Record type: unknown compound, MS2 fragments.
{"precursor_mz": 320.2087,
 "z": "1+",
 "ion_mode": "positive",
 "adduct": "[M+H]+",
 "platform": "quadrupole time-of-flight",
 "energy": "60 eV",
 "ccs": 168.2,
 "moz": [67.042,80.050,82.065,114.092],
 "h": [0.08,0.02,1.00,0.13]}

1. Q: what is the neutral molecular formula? C16H25N5O2
2. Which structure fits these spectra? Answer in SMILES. COC1CC(C(=O)N2CCCN(c3cccnn3)CC2)N(C)C1
